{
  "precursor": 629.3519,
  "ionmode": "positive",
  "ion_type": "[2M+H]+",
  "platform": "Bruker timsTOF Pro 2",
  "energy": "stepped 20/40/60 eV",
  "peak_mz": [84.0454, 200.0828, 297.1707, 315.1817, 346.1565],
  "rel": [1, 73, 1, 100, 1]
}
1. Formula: C17H22N4O2
2. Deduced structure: CCc1c(C(=O)N2CC(C)OC(C)C2)cnn1-c1ccccn1
3. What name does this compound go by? 4-[5-ethyl-1-(pyridin-2-yl)-1H-pyrazole-4-carbonyl]-2,6-dimethylmorpholine
